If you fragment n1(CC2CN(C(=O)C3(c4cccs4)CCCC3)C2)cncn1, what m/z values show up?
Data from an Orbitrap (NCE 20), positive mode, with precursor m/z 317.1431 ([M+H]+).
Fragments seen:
110.0712 (Intensität 2) = C5H8N3+
140.0818 (Intensität 9)
151.0575 (Intensität 71) = C9H11S+
167.0928 (Intensität 5) = C7H11N4O+
248.1107 (Intensität 5) = C14H18NOS+
317.1432 (Intensität 100) = C16H21N4OS+
